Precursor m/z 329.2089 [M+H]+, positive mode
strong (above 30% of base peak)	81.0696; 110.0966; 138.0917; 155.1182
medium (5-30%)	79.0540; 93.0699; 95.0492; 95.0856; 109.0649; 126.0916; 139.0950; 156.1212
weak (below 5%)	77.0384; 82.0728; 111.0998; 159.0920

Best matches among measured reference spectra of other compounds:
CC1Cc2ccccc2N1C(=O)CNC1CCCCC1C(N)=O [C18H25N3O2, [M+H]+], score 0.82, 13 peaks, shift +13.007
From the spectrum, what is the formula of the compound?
C17H24N6O
What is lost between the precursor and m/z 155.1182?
C9H10N4
Compound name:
2-({[1-(2,6-dimethylphenyl)-1H-1,2,3,4-tetrazol-5-yl]methyl}amino)cyclohexane-1-carboxamide
What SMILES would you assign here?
Cc1cccc(C)c1-n1nnnc1CNC1CCCCC1C(N)=O
Instrument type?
Bruker timsTOF Pro 2
Energy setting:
stepped 20/40/60 eV
Collision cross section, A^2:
181.3
